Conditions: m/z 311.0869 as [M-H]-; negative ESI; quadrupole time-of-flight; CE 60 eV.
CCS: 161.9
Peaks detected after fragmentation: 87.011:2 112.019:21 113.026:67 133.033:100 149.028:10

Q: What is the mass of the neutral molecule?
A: 312.0944
Q: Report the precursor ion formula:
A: C14H16FN2O3S-
Q: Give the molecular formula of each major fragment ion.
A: 149.028 C5H9O3S-, 133.033 C5H9O2S-, 112.019 C8H2N-
Q: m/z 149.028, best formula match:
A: C5H9O3S-
Q: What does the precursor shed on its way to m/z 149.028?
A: C9H7FN2
Q: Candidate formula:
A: C14H17FN2O3S
Q: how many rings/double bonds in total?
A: 7
Q: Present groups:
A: alcohol, sulfonamide, benzene ring, indole, pyrrolidine, aryl fluoride
Q: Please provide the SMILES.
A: CC1CN(S(=O)(=O)c2c[nH]c3cccc(F)c23)CC1CO
